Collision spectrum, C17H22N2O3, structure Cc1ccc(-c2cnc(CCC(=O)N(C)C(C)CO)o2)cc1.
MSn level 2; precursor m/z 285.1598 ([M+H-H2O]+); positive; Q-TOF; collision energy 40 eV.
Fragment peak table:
strong (over 30%): 126.0918 [C7H12NO+], 117.0704 | medium (5 to 30%): 172.0760 [C11H10NO+], 72.0809 [C4H10N+] | weak (up to 5%): 115.0544, 91.0542 [C7H7+]
Collision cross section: 171.6
